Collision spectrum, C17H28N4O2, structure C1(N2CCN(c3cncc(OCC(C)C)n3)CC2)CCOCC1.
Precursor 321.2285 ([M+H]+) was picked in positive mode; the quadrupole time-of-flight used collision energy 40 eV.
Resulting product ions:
High (30-100%):
138.0667; 164.0827; 178.0858; 181.1093; 193.1091; 265.1662
Mid (5-30%):
67.0543; 85.0650; 128.1075; 136.0512; 150.0663; 166.0985; 219.1246
Low (0-5%):
82.0653; 110.0720; 235.1557
